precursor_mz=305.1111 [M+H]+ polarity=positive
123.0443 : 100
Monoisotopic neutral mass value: 304.1035. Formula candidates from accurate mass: C8H21N2O8P (+0.9 ppm), C13H15F3N2O3 (+1.1 ppm), C19H16N2S (+1.3 ppm), C18H18ClFO (+2.6 ppm); 48 CHNOPSFCl formulas within 10 ppm. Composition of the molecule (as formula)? C13H15F3N2O3. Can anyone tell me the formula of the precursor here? C13H16F3N2O3+. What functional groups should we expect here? amide, pyrrolidine, furan, trifluoromethyl. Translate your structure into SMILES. Cc1coc(C)c1C(=O)N1CC(C(N)=O)C(C(F)(F)F)C1. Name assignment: (3S,4S)-1-(2,4-dimethylfuran-3-carbonyl)-4-(trifluoromethyl)pyrrolidine-3-carboxamide. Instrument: Bruker timsTOF Pro 2. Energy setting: 20/40/60 eV combined. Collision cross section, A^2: 158.5.
